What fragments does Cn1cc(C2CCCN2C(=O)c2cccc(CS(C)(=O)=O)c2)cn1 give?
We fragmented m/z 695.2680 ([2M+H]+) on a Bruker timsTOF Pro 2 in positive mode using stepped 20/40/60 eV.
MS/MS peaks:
>30% | 197.0269 [C9H9O3S+]	348.1375 [C17H22N3O3S+]
5-30% | 135.0928 [C8H11N2+]	266.0851 [C13H16NO3S+]
